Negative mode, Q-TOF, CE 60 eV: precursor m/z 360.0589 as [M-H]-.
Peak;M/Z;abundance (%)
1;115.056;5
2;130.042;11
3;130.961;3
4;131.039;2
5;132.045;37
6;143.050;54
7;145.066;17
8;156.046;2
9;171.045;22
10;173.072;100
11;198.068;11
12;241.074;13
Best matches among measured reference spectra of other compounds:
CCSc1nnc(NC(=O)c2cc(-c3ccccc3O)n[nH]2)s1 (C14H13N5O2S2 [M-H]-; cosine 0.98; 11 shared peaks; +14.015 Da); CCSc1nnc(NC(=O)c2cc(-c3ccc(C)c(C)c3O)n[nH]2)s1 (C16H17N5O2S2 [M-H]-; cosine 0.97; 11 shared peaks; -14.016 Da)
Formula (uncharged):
C15H15N5O2S2
Structure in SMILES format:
CCSc1nnc(NC(=O)c2cc(-c3cc(C)ccc3O)n[nH]2)s1
Can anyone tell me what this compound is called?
N-[5-(ethylsulfanyl)-1,3,4-thiadiazol-2-yl]-3-(2-hydroxy-5-methylphenyl)-1H-pyrazole-5-carboxamide
